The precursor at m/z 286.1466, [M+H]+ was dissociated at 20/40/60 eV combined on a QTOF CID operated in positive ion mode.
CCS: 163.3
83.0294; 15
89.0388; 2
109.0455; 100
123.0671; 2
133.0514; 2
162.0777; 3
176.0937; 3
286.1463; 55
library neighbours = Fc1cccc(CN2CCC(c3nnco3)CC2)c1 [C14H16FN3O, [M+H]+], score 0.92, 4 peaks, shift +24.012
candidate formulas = C15H16FN5 (+1.2 ppm), C11H21F2NO5 (+1.9 ppm), C11H25Cl2N3O (+6.5 ppm), C12H22F3NOS (+6.7 ppm), C17H19NO3 (+9.9 ppm); 22 CHNOPSFCl formulas within 10 ppm
formula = C15H16FN5
fragments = 176.0937 C8H10N5+, 109.0455 C7H6F+
groups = benzene ring, pyrazole, pyrimidine, aryl fluoride
smiles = CCN(Cc1cccc(F)c1)c1ncnc2c1cnn2C
